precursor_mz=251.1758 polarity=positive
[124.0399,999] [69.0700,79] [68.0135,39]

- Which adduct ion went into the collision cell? [M+H]+
- Monoisotopic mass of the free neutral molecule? 250.1681
- Molecular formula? C14H22N2O2
- Formula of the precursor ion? C14H23N2O2+
- What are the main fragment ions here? 124.0399 C6H6NO2+; 69.0700 C5H9+; 68.0135 C3H2NO+
- SMILES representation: C1CC(C)CCC(NC(=O)c2ncoc2CC)C1
- Which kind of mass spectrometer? Bruker timsTOF Pro 2
- Collision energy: 40 eV
- CCS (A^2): 159.8
